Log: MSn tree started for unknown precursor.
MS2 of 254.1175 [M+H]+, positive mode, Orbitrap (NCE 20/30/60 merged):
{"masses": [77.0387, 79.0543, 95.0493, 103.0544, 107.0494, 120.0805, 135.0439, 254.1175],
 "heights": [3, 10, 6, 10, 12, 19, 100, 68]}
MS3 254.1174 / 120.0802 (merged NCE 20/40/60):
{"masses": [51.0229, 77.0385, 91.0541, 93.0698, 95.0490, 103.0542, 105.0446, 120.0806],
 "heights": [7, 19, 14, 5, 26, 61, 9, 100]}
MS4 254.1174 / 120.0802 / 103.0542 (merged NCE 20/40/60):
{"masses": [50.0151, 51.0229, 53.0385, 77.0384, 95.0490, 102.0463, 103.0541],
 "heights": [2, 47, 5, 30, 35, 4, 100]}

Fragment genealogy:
C16H16NO2+, minus C8H6O2 gives C8H10N+, minus H3N gives C8H7+
Empirical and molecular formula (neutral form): C16H15NO2
Common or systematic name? 2-[(4S)-4,5-Dihydro-4-phenyl-2-oxazolyl]-5-methylphenol
Candidate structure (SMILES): Cc1ccc(C2=NC(c3ccccc3)CO2)c(O)c1
